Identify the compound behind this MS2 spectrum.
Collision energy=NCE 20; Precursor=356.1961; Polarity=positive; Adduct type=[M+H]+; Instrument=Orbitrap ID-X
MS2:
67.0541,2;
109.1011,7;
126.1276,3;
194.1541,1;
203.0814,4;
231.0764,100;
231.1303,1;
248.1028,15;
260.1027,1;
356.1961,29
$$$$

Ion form [M+H]+; neutral M computed as 356.1961 - 1.0073 = 355.1888.
Entry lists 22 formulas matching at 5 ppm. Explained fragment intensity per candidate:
C10H23F2N9O3 -1.0 ppm, 99%
C18H27F2N3S -1.6 ppm, 96%
C20H25N3O3 -2.2 ppm, 99%
C11H27FN7O3P -2.5 ppm, 99%
C12H27ClFN7O2 -3.0 ppm, 96%
Tie-break: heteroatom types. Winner C20H25N3O3 (-2.2 ppm, RDBE 10); runner-up C10H23F2N9O3 needs more element kinds.
Major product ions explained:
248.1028 C12H14N3O3+, loss of C8H12
231.0764 C12H11N2O3+, loss of C8H15N
203.0814 C11H11N2O2+, loss of C9H15NO
109.1011 C8H13+, loss of C12H13N3O3
Interpreted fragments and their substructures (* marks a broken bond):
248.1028 *NC(=O)CCCn1c(=O)[nH]c2ccccc2c1=O
231.0764 *C(=O)CCCn1c(=O)[nH]c2ccccc2c1=O
203.0814 *CCCn1c(=O)[nH]c2ccccc2c1=O
109.1011 *CCC1=CCCCC1
Solution: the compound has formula C20H25N3O3 and SMILES O=C(CCCn1c(=O)[nH]c2ccccc2c1=O)NCCC1=CCCCC1.
